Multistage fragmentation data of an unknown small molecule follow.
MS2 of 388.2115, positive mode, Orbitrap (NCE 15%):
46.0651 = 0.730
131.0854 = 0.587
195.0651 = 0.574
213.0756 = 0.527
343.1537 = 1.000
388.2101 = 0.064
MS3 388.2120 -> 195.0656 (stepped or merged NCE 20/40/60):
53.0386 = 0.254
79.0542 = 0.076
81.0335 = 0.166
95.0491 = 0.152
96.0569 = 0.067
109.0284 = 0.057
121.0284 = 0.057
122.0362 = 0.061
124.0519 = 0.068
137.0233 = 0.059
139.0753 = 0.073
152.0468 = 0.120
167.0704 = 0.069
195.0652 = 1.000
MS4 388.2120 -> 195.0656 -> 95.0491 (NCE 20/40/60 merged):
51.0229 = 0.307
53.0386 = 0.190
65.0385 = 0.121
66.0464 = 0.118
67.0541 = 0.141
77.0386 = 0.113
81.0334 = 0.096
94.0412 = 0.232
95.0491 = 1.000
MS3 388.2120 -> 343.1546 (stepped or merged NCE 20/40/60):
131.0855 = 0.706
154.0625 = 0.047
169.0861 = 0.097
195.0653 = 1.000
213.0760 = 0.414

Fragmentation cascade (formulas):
C22H30NO5+ -(C12H19NO)-> C10H11O4+ -(C4H4O3)-> C6H7O+
C22H30NO5+ -(C2H7N)-> C20H23O5+
{"adduct": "[M+H]+", "formula": "C22H29NO5", "smiles": "CCC(COC(=O)c1cc(OC)c(OC)c(OC)c1)(c1ccccc1)N(C)C"}
